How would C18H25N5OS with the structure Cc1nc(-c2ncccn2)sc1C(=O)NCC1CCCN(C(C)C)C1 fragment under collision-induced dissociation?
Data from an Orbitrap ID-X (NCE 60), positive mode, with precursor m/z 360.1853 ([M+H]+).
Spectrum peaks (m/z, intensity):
- High, 30-100%: 176.028 [C8H6N3S+]	204.023 [C9H6N3OS+]
- Mid, 5-30%: 70.995	178.043 [C8H8N3S+]
- Low, 0-5%: 44.049 [C2H6N+]	86.096 [C5H12N+]	98.096 [C6H12N+]	136.009 [C6H4N2S+]
